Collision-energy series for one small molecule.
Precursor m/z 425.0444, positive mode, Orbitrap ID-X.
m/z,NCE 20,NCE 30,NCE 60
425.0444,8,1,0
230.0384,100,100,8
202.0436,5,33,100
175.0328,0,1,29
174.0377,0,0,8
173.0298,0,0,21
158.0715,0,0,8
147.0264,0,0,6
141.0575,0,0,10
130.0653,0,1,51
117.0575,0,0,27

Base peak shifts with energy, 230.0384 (C11H8N3OS+) first, then 202.0436 (C10H8N3S+) at the top of the ramp.
- Selected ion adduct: [M+H]+
- Major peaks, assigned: 230.0384 C11H8N3OS+, 202.0436 C10H8N3S+
- Which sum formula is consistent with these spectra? C18H12ClF3N4OS
- SMILES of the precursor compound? O=C(CSc1ccc(-c2ccccn2)nn1)Nc1cc(C(F)(F)F)ccc1Cl
